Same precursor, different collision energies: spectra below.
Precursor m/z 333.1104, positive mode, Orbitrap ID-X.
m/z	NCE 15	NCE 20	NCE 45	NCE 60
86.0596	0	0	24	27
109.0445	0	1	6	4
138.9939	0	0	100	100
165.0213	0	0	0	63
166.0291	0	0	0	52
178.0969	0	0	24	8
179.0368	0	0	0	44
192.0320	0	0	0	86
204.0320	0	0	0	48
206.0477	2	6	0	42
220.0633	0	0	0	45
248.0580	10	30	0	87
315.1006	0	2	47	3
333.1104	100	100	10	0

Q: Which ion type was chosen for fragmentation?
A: [M+H]+
Q: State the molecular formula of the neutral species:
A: C16H17ClN4O2
Q: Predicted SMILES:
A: O=C(NC1CC1)C1CN(c2cnc3cc(Cl)ccc3n2)CCO1
